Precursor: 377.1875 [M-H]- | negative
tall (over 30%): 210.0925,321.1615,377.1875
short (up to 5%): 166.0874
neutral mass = 378.1943
candidate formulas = C16H31F4O3P (+0.2 ppm), C15H28ClFN6O2 (+0.4 ppm), C23H26N2O3 (+1.1 ppm), C21H25F3N2O (+7.6 ppm); 63 CHNOPSFCl formulas within 10 ppm
formula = C23H26N2O3
fragments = 321.1615 C20H21N2O2-, 210.0925 C14H12NO-
smiles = CCC(=O)N1CCCCC1C(=O)Nc1cccc(-c2ccc3c(c2)CCO3)c1
name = N-[3-(2,3-dihydro-1-benzofuran-5-yl)phenyl]-1-propanoylpiperidine-2-carboxamide
instrument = Bruker timsTOF Pro 2
collision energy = 20/40/60 eV combined
ccs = 205.4
